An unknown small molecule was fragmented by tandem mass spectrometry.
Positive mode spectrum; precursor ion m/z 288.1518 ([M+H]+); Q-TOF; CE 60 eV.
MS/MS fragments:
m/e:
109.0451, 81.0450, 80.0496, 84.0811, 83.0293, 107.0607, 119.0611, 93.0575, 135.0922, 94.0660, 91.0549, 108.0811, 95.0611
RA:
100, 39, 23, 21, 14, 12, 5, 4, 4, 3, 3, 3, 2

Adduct [M+H]+ -> M = 288.1518 - 1.0073 = 287.1445 Da
Entry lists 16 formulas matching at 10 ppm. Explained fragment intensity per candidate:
C13H19F2N3O2 0.0 ppm, 100%
C16H18FN3O +3.9 ppm, 100%
C9H15F2N9 +9.3 ppm, 100%
Coverage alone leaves C16H18FN3O and C9H15F2N9 tied. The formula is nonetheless C16H18FN3O (+3.9 ppm, RDBE 9).
Product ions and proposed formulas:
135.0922 C8H11N2+, loss of C8H8FNO
109.0451 C7H6F+, loss of C9H13N3O; fluorobenzyl
107.0607 C6H7N2+, loss of C10H12FNO
93.0575 C6H7N+, loss of C10H12FN2O
84.0811 C5H10N+, loss of C11H9FN2O; tetrahydropyridinium (piperidine type)
81.0450 C4H5N2+, loss of C12H14FNO
80.0496 C5H6N+, loss of C11H13FN2O
Bond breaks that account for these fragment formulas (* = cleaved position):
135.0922 *CCCCC(*)c1cn[nH]c1
109.0451 *Cc1ccccc1F
107.0607 *CCC(*)c1cn[nH]c1
84.0811 *C1CCCCN1*
The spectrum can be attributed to 2-(2-fluorophenyl)-1-[2-(1H-pyrazol-4-yl)piperidin-1-yl]ethan-1-one, C16H18FN3O, c1(CC(=O)N2CCCCC2c2cn[nH]c2)ccccc1F.
